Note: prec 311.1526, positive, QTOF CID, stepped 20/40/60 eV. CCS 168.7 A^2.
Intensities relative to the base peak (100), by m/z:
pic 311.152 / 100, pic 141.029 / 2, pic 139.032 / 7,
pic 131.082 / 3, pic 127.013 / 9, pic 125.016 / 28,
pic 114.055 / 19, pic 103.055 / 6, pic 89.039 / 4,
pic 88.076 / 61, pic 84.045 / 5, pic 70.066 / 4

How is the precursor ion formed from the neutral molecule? [M+H]+. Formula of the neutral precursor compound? C16H23ClN2O2. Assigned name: N-[3-(3-chlorophenyl)-2,2-dimethylpropyl]-3-(hydroxymethyl)azetidine-1-carboxamide. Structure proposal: C(c1cccc(Cl)c1)C(C)(C)CNC(=O)N1CC(CO)C1.
